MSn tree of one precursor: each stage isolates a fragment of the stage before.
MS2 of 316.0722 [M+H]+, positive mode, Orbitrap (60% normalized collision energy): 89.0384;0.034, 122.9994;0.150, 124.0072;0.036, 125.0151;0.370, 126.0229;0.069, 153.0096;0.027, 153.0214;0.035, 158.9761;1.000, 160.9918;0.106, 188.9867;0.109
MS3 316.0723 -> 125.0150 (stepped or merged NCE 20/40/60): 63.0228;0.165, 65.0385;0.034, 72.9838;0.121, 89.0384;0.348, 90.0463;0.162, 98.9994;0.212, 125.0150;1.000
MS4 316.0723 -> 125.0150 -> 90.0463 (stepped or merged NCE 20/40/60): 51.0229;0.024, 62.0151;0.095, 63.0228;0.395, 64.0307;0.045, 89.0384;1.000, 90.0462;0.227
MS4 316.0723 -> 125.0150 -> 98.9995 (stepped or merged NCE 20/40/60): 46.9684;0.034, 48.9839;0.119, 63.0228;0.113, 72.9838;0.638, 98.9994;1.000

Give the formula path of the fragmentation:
C12H16Cl2N5O+ -(C5H10ClN5O)-> C7H6Cl+ -(Cl)-> C7H6+
C12H16Cl2N5O+ -(C5H10ClN5O)-> C7H6Cl+ -(C2H2)-> C5H4Cl+
- Neutral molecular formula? C12H15Cl2N5O
- Annotated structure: C(Nc1nnn(CCC)n1)c1cc(Cl)cc(Cl)c1OC
